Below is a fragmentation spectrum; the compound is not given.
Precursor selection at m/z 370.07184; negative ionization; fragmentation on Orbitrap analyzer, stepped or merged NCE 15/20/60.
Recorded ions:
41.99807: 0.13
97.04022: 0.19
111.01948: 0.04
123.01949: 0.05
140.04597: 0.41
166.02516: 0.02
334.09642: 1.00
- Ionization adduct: [M+Cl]-
- Monoisotopic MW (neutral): 335.1037
- Main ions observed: 334.09642 C16H17ClN3O3-; 140.04597 C5H6N3O2-; 97.04022 C4H5N2O-
- Which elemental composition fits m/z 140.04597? C5H6N3O2-
- What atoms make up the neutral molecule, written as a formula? C16H18ClN3O3
- Anyone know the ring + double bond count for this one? 9
- Present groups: amide, benzene ring, pyrimidine, aryl chloride
- Enter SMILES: CCCC(C(=O)NCc1cc(=O)[nH]c(=O)[nH]1)c1ccc(Cl)cc1
